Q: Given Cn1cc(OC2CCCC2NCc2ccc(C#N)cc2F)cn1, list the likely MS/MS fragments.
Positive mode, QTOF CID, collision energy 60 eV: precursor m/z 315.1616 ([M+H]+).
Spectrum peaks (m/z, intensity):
moz = np.array([83.0296, 107.0296, 122.0403, 134.0403])
ab = np.array([3, 51, 2, 100])
assignment = ["", "C7H4F+", "C7H5FN+", "C8H5FN+"]
